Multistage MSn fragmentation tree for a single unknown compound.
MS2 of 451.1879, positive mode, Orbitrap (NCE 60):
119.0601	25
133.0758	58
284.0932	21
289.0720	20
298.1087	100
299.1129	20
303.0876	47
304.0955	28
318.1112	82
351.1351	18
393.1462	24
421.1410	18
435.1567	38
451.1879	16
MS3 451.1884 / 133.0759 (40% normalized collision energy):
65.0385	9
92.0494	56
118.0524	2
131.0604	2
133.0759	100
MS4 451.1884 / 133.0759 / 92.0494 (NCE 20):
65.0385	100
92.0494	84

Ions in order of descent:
C26H23N6O2+, minus C18H14N4O2 gives C8H9N2+, minus C2H3N gives C6H6N+
- Which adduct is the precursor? [M+H]+
- Composition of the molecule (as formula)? C26H22N6O2
- Annotated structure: COc1cc(OC)cc(-n2c(N)c(-c3nc4ccccc4n3C)c3nc4ccccc4nc32)c1
- Any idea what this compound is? 1-(3,5-dimethoxyphenyl)-3-(1-methyl-1H-benzimidazol-2-yl)-1H-pyrrolo[2,3-b]quinoxalin-2-amine
